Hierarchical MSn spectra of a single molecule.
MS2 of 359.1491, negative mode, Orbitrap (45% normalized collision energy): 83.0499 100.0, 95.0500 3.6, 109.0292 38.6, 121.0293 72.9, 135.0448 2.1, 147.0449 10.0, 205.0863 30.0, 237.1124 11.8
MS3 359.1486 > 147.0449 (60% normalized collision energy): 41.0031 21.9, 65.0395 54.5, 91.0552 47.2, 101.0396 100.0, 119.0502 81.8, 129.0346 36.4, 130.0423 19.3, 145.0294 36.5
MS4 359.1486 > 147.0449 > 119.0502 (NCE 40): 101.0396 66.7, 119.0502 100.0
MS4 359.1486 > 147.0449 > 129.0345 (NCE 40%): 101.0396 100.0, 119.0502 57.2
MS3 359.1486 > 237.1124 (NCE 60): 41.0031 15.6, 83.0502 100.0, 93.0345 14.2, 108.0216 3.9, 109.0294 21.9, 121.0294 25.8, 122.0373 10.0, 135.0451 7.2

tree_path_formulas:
C20H23O6- -(C11H16O4)-> C9H7O2- -(CO)-> C8H7O-
C20H23O6- -(C11H16O4)-> C9H7O2- -(H2O)-> C9H5O-
C20H23O6- -(C7H6O2)-> C13H17O4-
Q: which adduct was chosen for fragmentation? [M-H]-. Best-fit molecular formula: C20H24O6. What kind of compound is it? Linear diarylheptanoids. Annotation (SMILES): COC(CCC(=O)CCc1ccc(O)c(O)c1)Cc1ccc(O)c(O)c1.
